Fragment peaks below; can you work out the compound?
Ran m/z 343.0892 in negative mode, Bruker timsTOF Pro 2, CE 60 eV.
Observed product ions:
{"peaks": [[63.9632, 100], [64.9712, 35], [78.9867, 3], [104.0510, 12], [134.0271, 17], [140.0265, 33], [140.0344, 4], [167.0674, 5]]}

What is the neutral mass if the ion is [M-H]-? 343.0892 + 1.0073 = 344.0965 Da.
Formula: C15H21ClN2O3S, +1.0 ppm, RDBE 6 (one of 93 candidates at 10 ppm).
Sub-formulas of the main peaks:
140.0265 C7H7ClN-, loss of C8H13NO3S
134.0271 C4H8NO2S-, loss of C11H12ClNO
104.0510 C7H6N-, loss of C8H14ClNO3S
64.9712 HO2S-, loss of C15H19ClN2O
63.9632 O2S-, loss of C15H20ClN2O
Rough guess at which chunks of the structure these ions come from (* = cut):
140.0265 *Nc1cc(C)ccc1Cl
134.0271 *S(=O)(=O)N1CCCC1
104.0510 *Nc1cc(C)ccc1*
What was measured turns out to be Cc1ccc(Cl)c(NC(=O)CCCS(=O)(=O)N2CCCC2)c1, i.e. C15H21ClN2O3S.
